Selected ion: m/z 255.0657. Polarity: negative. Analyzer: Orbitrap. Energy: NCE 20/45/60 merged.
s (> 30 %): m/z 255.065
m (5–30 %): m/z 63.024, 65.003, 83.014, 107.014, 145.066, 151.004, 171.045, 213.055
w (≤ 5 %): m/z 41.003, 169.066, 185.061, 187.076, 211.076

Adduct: [M-H]-
Candidate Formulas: C7H16N2O6S (+0.3 ppm), C13H14F2OS (-1.4 ppm), C9H13N4O3P (+1.8 ppm), C15H12O4 (-2.3 ppm), C8H12N6O2S (-5.0 ppm); 15 CHNOPSFCl formulas within 5 ppm
Formula: C15H12O4
Fragments: 213.055 C13H9O3-, 151.004 C7H3O4-, 107.014 C6H3O2-, 63.024 C5H3-, 41.003 C2HO-
Class: Flavonoids / Flavans
Smiles: c12c(O)cc(O)cc1OC(c1ccccc1)CC2=O
